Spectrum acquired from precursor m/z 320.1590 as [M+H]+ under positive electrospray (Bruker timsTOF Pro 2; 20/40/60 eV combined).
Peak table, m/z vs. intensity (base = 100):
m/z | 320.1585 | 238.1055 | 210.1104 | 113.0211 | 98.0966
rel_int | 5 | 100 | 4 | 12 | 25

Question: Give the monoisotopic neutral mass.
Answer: 319.1508
Question: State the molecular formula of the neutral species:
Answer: C14H20F3N3O2
Question: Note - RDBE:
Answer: 5
Question: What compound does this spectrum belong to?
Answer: 1-{2-[(4-methyl-1H-pyrazol-1-yl)methyl]piperidin-1-yl}-2-(2,2,2-trifluoroethoxy)ethan-1-one
Question: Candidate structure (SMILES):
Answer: Cc1cnn(CC2CCCCN2C(=O)COCC(F)(F)F)c1
